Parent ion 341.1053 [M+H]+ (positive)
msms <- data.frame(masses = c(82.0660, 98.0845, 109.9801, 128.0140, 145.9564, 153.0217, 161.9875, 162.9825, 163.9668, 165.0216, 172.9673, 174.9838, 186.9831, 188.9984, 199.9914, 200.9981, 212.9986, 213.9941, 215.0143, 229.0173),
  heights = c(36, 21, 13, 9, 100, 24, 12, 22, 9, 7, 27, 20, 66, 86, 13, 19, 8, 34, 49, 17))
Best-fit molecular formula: C14H18Cl2N6. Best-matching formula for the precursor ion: C14H19Cl2N6+. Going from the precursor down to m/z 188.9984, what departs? C7H12N4. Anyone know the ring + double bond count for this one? 8. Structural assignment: n1cc(Cl)cc(Cl)c1N1CCN(CCc2cn(C)nn2)CC1. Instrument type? Bruker timsTOF Pro 2. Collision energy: 60 eV. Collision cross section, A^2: 180.4.
